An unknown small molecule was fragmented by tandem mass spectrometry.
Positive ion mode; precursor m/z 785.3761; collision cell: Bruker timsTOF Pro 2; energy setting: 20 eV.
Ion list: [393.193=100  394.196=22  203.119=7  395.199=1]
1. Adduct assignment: [2M+H]+
2. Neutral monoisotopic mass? 392.1848
3. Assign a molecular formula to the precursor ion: C44H49N8O6+
4. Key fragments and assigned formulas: 393.193 C22H25N4O3+; 203.119 C12H15N2O+
5. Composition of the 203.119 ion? C12H15N2O+
6. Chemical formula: C22H24N4O3
7. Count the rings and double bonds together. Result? 13
8. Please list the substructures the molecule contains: amide, tertiary amine, benzene ring
9. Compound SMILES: O(CC)c1ccc(-c2noc(CN3CCc4c(cccc4NC(C)=O)C3)n2)cc1
